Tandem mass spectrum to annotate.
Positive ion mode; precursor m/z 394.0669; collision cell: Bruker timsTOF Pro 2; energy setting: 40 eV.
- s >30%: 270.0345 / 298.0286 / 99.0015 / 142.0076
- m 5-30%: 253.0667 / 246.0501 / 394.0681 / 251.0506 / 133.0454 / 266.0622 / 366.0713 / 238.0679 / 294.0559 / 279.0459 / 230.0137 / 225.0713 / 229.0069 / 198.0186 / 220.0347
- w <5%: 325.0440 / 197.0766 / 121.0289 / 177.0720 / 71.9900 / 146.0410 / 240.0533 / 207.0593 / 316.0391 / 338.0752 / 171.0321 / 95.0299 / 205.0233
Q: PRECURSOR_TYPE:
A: [M+H]+
Q: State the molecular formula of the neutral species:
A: C20H12FN3O3S
Q: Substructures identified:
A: lactam; benzene ring; aryl fluoride
Q: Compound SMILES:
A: Cc1nnc(N2C(=O)c3oc4ccccc4c(=O)c3C2c2ccc(F)cc2)s1
